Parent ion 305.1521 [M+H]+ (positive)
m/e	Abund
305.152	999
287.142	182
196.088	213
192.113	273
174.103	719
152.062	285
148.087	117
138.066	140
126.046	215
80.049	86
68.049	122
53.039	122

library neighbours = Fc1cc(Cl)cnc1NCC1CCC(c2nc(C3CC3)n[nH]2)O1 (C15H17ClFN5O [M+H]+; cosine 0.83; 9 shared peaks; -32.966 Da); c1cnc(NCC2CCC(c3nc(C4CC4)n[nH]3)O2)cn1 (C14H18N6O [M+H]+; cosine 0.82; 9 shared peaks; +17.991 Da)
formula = C14H17FN6O
rdbe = 9
name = N-{[(2R,5S)-5-(3-cyclopropyl-1H-1,2,4-triazol-5-yl)oxolan-2-yl]methyl}-5-fluoropyrimidin-2-amine
smiles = Fc1cnc(NCC2CCC(c3nc(C4CC4)n[nH]3)O2)nc1
instrument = Orbitrap ID-X, MSn scans merged into one pseudo-MS2
collision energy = merged NCE 20/30/40/60
